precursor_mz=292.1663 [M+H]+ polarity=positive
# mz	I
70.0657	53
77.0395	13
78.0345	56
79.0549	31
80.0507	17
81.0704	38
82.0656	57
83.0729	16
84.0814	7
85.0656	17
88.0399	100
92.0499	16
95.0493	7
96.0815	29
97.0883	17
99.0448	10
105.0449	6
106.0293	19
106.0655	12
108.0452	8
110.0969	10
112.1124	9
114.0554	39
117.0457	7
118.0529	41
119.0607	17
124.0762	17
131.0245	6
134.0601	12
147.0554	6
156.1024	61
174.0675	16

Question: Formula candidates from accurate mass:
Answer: C15H21N3O3 (+2.5 ppm), C14H26ClNO3 (-3.8 ppm), C15H24ClF2N (+8.6 ppm), C10H19F2N7O (-9.9 ppm); 15 CHNOPSFCl formulas within 10 ppm
Question: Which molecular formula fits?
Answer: C15H21N3O3
Question: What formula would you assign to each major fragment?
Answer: 156.1024 C8H14NO2+; 118.0529 C7H6N2+; 82.0656 C5H8N+; 78.0345 C5H4N+; 70.0657 C4H8N+
Question: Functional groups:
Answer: amide; methoxy; pyridine; piperidine
Question: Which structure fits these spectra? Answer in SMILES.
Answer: CNC(=O)c1ccc(C(=O)N2CCC(C)(OC)CC2)cn1
Question: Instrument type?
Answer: Bruker timsTOF Pro 2
Question: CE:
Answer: 60 eV
Question: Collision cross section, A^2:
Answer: 176.1
